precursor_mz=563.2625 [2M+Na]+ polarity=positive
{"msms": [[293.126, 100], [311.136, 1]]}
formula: C16H18N2O2
fragments: 293.126 C16H18N2NaO2+
instrument: Bruker timsTOF Pro 2
collision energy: 20 eV
ccs: 238.2
